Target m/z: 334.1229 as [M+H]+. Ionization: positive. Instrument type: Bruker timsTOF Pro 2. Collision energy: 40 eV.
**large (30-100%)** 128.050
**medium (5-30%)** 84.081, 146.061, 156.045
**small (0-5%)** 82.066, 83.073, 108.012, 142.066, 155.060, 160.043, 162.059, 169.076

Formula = C16H19N3O3S
Smiles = C1(CNC(=O)c2cc3ccccc3cn2)CCN(S(C)(=O)=O)C1
